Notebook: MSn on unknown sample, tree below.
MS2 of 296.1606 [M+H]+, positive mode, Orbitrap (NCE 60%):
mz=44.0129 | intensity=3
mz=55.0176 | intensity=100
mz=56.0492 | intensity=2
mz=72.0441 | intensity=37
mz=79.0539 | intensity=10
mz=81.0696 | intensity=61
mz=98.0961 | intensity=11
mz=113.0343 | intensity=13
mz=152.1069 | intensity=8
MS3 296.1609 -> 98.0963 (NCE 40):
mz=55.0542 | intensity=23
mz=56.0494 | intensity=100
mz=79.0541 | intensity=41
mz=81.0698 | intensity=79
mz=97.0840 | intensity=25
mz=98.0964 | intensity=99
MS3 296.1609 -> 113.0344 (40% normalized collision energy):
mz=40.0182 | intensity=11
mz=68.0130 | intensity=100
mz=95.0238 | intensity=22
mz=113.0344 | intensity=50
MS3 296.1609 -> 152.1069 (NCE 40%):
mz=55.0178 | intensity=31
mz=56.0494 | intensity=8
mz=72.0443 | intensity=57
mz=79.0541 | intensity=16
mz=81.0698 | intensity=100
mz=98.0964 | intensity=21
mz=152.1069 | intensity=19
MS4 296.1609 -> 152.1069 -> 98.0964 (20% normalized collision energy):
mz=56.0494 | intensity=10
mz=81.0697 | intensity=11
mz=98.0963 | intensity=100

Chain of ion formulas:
C14H22N3O4+ -(C8H10N2O4)-> C6H12N+
C14H22N3O4+ -(C10H17NO2)-> C4H5N2O2+
C14H22N3O4+ -(C5H8N2O3)-> C9H14NO+ -(C3H2O)-> C6H12N+
{"formula": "C14H21N3O4", "smiles": "COC1CCCC(NC(=O)CCn2cc[nH]c(=O)c2=O)C1"}
